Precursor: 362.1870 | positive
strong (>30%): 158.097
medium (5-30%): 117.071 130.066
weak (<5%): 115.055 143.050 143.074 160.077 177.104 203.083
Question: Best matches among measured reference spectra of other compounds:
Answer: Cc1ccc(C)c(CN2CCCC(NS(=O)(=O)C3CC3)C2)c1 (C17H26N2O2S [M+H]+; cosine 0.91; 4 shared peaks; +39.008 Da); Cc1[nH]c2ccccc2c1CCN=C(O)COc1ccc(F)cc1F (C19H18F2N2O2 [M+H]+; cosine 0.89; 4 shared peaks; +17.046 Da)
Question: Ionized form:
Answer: [M+H]+
Question: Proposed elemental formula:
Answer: C22H23N3O2
Question: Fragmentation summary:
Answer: 158.097 C11H12N+; 130.066 C9H8N+; 117.071 C9H9+
Question: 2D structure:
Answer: CCn1cc(CC(=O)N2CCc3c(cccc3C(N)=O)C2)c2ccccc21
Question: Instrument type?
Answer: Bruker timsTOF Pro 2
Question: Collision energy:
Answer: 40 eV
Question: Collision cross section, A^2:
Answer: 192.3
